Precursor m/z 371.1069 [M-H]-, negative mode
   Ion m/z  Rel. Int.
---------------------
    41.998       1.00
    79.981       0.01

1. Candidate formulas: C19H20N2O4S (-0.5 ppm), C16H18F2N2O6 (+2.4 ppm), C14H20F4N2O3S (+3.0 ppm), C19H23ClF2OS (+4.2 ppm); 69 CHNOPSFCl formulas within 5 ppm
2. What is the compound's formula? C19H20N2O4S
3. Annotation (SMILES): Cc1ccccc1CS(=O)(=O)NC(=O)CN1CCc2ccccc2C1=O
4. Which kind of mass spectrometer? Orbitrap ID-X
5. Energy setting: NCE 60
